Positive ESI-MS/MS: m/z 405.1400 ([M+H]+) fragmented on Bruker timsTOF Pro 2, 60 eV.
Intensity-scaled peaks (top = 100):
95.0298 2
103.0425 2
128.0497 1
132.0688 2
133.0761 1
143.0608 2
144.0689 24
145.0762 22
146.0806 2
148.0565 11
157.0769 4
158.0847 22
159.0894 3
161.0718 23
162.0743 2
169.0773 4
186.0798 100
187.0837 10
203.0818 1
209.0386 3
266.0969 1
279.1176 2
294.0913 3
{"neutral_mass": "404.1318", "precursor_ion": "C19H22FN4O3S+", "fragments": "148.0565 C9H7FN+; 145.0762 C9H9N2+", "formula": "C19H21FN4O3S", "rdbe": "11", "groups": "amide, sulfonamide, benzene ring, imidazole, aryl fluoride", "smiles": "CN(C)S(=O)(=O)c1ccc2c(c1)nc(CCC(=O)Nc1ccc(F)cc1)n2C", "name": "3-[5-(dimethylsulfamoyl)-1-methyl-1H-1,3-benzodiazol-2-yl]-N-(4-fluorophenyl)propanamide"}
